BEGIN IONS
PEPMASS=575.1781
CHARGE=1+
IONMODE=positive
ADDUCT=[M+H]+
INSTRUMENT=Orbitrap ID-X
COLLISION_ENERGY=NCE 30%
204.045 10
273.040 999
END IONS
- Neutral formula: C27H26ClF3N6O3
- Determine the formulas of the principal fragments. 273.040 C12H9ClF3N2+
- Putative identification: Telotristat ethyl
- Deduced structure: CCOC(=O)C(N)Cc1ccc(-c2cc(OC(c3ccc(Cl)cc3-n3ccc(C)n3)C(F)(F)F)nc(N)n2)cc1
